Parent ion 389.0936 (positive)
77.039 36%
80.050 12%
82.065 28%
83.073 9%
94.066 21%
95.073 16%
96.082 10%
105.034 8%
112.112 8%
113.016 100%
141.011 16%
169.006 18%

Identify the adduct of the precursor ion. [M+H]+. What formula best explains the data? C16H21ClN2O5S. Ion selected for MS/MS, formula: C16H22ClN2O5S+. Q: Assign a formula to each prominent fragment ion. 113.016 C6H6Cl+; 95.073 C6H9N+; 94.066 C6H8N+; 82.065 C5H8N+; 77.039 C6H5+. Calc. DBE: 7. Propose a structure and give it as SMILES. Cc1c(C(=O)O)cc(Cl)cc1S(=O)(=O)N1CCCC(CC(N)=O)CC1. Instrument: Bruker timsTOF Pro 2. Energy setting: 60 eV. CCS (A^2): 188.5.
